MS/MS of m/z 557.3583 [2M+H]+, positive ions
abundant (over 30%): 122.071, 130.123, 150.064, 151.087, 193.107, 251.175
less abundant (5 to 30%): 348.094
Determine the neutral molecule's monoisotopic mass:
278.1743
Which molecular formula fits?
C14H22N4O2
Report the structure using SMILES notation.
CCC1(CO)CCCN1C(=O)C1CCc2[nH]nnc2C1
Instrument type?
Bruker timsTOF Pro 2
Collision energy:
60 eV
Collision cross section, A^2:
228.0
